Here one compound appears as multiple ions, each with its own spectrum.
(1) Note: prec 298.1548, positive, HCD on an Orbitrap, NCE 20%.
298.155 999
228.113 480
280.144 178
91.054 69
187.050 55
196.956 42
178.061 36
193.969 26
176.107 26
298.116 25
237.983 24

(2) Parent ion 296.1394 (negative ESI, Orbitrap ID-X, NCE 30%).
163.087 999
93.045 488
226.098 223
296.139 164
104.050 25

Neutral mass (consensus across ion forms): 297.1475 from 298.1548 as [M+H]+; 297.1467 from 296.1394 as [M-H]-
formula: C17H19N3O2
fragments: from the [M+H]+ precursor, 280.144 C17H18N3O+; 228.113 C13H14N3O+; 187.050 C10H7N2O2+; 178.061 C8H8N3O2+; 91.054 C7H7+
smiles: CC(C)C(=O)Nc1cc(C(=O)NCc2ccccc2)ccn1
